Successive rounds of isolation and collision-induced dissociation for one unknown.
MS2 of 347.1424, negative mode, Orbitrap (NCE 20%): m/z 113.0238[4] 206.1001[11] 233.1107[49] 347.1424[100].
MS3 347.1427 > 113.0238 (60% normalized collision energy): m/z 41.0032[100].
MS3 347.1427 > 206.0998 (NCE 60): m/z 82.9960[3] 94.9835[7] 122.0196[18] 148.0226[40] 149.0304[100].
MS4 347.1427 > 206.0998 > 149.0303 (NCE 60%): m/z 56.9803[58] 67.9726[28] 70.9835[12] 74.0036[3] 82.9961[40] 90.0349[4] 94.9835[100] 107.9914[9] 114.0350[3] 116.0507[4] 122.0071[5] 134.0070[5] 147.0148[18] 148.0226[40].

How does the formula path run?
C18H23N2O3S- -(C13H18N2S)-> C5H5O3-
C18H23N2O3S- -(C6H7NO3)-> C12H16NS- -(C4H9)-> C8H7NS-
Q: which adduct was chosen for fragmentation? [M-H]-
Based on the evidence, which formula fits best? C18H24N2O3S
Canonical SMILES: CC(C)(C)C1CCc2c(sc(NC(=O)CCCC(=O)O)c2C#N)C1
